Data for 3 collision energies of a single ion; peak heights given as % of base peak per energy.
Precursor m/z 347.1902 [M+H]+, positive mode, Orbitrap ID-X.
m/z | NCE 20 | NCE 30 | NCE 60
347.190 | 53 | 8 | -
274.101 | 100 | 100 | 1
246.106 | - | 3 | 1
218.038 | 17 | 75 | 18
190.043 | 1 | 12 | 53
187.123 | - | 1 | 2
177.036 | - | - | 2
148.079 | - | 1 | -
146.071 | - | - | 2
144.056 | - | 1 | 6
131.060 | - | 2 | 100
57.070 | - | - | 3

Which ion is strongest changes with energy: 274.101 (C14H16N3OS+) at the low end, 131.060 (C8H7N2+) at the high end.
Fragments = 274.101 C14H16N3OS+, 218.038 C10H8N3OS+, 190.043 C9H8N3S+, 131.060 C8H7N2+
Formula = C18H26N4OS
Smiles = CCCCNc1nc(SCC(=O)NC(C)CC)nc2ccccc12
